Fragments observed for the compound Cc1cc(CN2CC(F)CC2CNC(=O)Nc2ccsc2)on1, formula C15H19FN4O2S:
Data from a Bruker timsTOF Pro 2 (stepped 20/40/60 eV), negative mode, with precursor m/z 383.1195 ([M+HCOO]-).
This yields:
96.9985 0.112
98.0062 0.684 [C4H4NS-]
218.0936 0.090 [C11H12N3O2-]
238.0995 0.651 [C11H13FN3O2-]
317.1078 0.229 [C15H17N4O2S-]
337.1132 1.000 [C15H18FN4O2S-]
CCS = 197.7
